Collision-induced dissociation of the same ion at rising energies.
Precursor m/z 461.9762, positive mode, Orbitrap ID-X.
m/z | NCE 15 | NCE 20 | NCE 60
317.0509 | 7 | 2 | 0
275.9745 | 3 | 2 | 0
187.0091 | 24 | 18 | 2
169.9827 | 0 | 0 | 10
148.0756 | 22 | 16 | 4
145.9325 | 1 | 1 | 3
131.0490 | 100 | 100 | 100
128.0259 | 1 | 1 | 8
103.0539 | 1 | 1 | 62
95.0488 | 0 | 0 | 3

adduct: [M+H]+
fragments: 187.0091 C7H8ClN2S+; 148.0756 C9H10NO+; 131.0490 C9H7O+; 103.0539 C8H7+
formula: C18H15Cl4N3OS
class: Cinnamic acid amides
smiles: O=C(C=Cc1ccccc1)NC(NC(=S)Nc1ccc(Cl)cc1)C(Cl)(Cl)Cl
